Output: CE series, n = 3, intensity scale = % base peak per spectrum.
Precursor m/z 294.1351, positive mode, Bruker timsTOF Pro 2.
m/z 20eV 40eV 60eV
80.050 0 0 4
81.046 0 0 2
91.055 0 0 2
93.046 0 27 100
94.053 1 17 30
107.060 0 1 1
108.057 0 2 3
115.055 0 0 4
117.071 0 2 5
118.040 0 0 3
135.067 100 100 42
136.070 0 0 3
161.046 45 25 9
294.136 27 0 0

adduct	[M+H]+
fragments	161.046 C7H5N4O+; 135.067 C6H7N4+
formula	C16H15N5O
name	3-(2,3-dihydro-1H-inden-2-yl)-1-{[1,2,4]triazolo[4,3-a]pyridin-3-yl}urea
smiles	O=C(Nc1nnc2ccccn12)NC1Cc2ccccc2C1
